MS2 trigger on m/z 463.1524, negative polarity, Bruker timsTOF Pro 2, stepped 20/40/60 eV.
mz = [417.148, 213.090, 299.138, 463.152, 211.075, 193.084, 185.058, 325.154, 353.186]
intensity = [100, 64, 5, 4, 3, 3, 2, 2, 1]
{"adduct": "[M+HCOO]-", "neutral_mass": "418.1538", "formula": "C19H25F3N2O3S", "smiles": "c1(C(F)(F)F)cccc(C2(C(=O)NCCN3CCS(=O)(=O)CC3)CCCC2)c1", "name": "N-[2-(1,1-dioxo-1lambda6-thiomorpholin-4-yl)ethyl]-1-[3-(trifluoromethyl)phenyl]cyclopentane-1-carboxamide"}
